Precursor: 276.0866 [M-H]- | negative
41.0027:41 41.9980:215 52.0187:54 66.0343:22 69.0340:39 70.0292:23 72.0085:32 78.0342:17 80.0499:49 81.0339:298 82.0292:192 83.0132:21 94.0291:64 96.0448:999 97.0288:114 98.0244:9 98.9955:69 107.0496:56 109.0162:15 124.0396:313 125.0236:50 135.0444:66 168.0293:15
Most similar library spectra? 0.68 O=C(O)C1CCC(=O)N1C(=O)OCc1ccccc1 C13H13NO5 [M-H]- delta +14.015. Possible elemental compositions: C9H15F4NO4 (+0.6 ppm), C14H15NO5 (-4.1 ppm), C12H14F3NO3 (+4.7 ppm); 10 CHNOPSFCl formulas within 5 ppm. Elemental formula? C14H15NO5. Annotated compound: 1-((Benzyloxy)carbonyl)-5-oxopiperidine-2-carboxylic acid. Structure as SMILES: O=C1CCC(C(=O)O)N(C(=O)OCc2ccccc2)C1. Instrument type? Orbitrap ID-X. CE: NCE 60.
